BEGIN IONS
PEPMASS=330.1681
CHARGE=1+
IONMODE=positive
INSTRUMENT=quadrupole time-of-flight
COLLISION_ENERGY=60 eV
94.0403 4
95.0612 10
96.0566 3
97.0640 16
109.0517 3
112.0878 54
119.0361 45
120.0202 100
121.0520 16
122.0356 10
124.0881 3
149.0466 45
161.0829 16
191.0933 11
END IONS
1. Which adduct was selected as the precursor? [M+H]+
2. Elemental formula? C15H19N7O2
3. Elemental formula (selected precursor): C15H20N7O2+
4. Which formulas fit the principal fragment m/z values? 191.0933 C9H11N4O+, 161.0829 C8H9N4+, 149.0466 C6H5N4O+, 121.0520 C5H5N4+, 120.0202 C5H2N3O+, 119.0361 C5H3N4+, 112.0878 C5H10N3+, 95.0612 C5H7N2+
5. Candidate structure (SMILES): C(=O)(Cn1cnc2c(cnn2C(C)C)c1=O)Nc1cc(C)nn1C
